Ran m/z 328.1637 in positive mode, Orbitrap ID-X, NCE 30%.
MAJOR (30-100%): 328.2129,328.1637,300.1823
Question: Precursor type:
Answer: [M+Na]+
Question: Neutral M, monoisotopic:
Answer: 305.1739
Question: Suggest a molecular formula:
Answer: C16H23N3O3
Question: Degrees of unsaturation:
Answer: 7
